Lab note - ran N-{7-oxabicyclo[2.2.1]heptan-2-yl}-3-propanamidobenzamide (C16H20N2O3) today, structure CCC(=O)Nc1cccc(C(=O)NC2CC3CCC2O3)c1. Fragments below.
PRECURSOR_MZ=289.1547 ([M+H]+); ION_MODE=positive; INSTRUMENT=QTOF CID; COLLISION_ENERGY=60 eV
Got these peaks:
**abundant, >30%** 92.0502 [C6H6N+]; 79.0546 [C6H7+]; 77.0391 [C6H5+]
**less abundant, 5-30%** 176.0708 [C10H10NO2+]; 148.0766 [C9H10NO+]; 133.0529 [C8H7NO+]; 131.0730 [C9H9N+]; 120.0812 [C8H10N+]; 103.0546; 94.0655 [C6H8N+]; 93.0709; 65.0390 [C5H5+]
CCS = 173.1
